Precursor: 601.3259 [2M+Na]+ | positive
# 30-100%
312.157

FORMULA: C17H23NO3
INSTRUMENT: Bruker timsTOF Pro 2
COLLISION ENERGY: 60 eV
CCS: 242.5
